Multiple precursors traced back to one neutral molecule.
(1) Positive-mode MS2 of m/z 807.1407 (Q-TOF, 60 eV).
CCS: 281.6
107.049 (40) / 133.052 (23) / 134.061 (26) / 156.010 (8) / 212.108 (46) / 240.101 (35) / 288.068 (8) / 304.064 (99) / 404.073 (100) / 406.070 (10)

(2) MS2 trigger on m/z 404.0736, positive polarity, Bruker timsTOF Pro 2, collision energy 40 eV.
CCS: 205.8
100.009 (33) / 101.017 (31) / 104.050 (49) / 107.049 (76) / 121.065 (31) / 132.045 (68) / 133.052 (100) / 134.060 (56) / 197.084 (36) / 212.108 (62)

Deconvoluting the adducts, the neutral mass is 403.0667 from 807.1407 as [2M+H]+, 403.0663 from 404.0736 as [M+H]+.
Formula	C18H17N3O4S2
Fragments	from the [2M+H]+ precursor, 404.073 C18H18N3O4S2+, 212.108 C14H14NO+, 156.010 C6H6NO2S+, 134.061 C8H8NO+, 107.049 C7H7O+
Smiles	c1cc(S(=O)(=O)Nc2nccs2)ccc1NC(=O)COc1ccc(C)cc1
